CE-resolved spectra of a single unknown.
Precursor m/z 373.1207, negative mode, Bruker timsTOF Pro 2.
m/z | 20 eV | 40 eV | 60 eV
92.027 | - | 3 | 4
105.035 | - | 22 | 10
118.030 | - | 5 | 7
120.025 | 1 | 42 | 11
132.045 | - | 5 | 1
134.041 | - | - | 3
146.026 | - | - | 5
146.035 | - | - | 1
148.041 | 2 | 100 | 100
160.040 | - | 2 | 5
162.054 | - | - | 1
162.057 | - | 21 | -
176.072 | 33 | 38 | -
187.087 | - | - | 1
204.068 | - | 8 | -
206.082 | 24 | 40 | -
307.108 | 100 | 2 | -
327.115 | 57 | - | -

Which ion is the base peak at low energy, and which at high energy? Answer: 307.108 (C18H15N2O3-) and 148.041 (C8H6NO2-), respectively.
adduct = [M+HCOO]-
formula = C18H17FN2O3
smiles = CC(O)CNC(=O)c1cccc(OCc2ccc(F)cc2C#N)c1
name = 3-[(2-cyano-4-fluorophenyl)methoxy]-N-(2-hydroxypropyl)benzamide
